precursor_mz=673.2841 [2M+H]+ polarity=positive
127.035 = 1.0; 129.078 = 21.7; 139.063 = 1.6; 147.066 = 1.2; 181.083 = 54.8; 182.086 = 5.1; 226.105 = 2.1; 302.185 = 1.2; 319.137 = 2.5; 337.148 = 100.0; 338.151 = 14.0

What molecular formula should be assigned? C16H18F2N4O2. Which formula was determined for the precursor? C32H37F4N8O4+. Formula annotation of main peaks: 129.078 C4H9N4O+. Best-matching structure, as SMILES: O=C(NCCc1n[nH]c(=O)[nH]1)C1(c2ccc(F)cc2F)CCCC1. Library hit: 1-(2,4-difluorophenyl)-N-[2-(5-oxo-4,5-dihydro-1H-1,2,4-triazol-3-yl)ethyl]cyclopentane-1-carboxamide. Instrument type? Bruker timsTOF Pro 2. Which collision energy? 40 eV. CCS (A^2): 241.8.
